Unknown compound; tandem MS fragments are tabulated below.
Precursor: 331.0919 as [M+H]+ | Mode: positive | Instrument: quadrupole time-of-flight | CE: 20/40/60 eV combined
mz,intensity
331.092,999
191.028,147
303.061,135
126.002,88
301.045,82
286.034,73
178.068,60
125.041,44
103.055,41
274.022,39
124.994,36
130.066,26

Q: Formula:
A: C17H15FN2O2S
Q: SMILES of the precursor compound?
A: CCOc1ccc(C=C(C)c2nc3sccc3c(=O)[nH]2)cc1F
